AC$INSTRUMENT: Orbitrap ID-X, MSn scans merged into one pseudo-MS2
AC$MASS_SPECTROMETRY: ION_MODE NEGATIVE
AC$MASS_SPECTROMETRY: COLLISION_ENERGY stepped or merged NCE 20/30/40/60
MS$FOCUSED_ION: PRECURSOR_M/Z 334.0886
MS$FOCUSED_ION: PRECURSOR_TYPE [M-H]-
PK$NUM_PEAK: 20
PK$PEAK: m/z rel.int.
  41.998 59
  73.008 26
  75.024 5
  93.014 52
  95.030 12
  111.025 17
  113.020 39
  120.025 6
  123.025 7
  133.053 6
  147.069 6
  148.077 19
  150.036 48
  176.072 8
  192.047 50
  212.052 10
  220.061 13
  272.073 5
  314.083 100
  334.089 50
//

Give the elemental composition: C17H15F2NO4. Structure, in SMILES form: CC(O)(CNC(=O)c1ccc(F)cc1F)c1ccc2c(c1)OCO2.
